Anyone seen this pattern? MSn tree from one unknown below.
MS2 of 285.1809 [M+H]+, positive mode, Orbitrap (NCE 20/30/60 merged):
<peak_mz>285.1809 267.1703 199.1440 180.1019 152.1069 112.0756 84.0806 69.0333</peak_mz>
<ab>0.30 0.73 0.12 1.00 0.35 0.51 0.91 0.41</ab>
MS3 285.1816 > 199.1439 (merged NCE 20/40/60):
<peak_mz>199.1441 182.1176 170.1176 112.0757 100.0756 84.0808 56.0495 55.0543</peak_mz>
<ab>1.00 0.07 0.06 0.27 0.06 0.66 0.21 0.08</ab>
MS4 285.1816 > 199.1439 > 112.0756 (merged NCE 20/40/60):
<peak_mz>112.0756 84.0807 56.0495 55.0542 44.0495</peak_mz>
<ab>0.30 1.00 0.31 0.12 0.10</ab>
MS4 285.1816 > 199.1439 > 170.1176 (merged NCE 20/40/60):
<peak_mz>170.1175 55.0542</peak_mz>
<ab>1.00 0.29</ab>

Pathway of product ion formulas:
C14H25N2O4+ -(C4H6O2)-> C10H19N2O2+ -(C4H9NO)-> C6H10NO+
C14H25N2O4+ -(C4H6O2)-> C10H19N2O2+ -(CH3N)-> C9H16NO2+
formula: C14H24N2O4
smiles: O=C(C1CC1)N1CCCC(C(=O)NCC(C)(O)CO)C1
name: 1-cyclopropanecarbonyl-N-(2,3-dihydroxy-2-methylpropyl)piperidine-3-carboxamide
